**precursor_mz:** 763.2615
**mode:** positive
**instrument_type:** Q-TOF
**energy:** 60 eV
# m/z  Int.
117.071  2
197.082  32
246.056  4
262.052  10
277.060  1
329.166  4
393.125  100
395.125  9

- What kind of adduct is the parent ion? [2M+Na]+
- Formula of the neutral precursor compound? C20H22N2O3S
- Assign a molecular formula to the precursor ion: C40H44N4NaO6S2+
- Annotated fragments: 246.056 C11H13NNaO2S+
- Tentative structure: CC(=O)N1CCCc2ccc(S(=O)(=O)NCC3Cc4ccccc43)cc21
- Which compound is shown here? 1-acetyl-N-({bicyclo[4.2.0]octa-1,3,5-trien-7-yl}methyl)-1,2,3,4-tetrahydroquinoline-7-sulfonamide
